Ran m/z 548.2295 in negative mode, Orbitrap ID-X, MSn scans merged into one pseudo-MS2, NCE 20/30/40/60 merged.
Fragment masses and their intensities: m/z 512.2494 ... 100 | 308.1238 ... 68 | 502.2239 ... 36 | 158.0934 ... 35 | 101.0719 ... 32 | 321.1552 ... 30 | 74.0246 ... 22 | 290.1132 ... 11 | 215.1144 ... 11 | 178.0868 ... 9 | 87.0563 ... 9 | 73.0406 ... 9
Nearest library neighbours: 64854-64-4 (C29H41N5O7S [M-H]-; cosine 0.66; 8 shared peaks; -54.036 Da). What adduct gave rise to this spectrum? [M+Cl]-. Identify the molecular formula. C26H35N5O6. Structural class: Amino acids, peptides, and analogues. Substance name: DAMGO. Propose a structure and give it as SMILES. c1(O)ccc(CC(N)C(=O)NC(C)C(=O)NCC(=O)N(C)C(Cc2ccccc2)C(=O)NCCO)cc1.
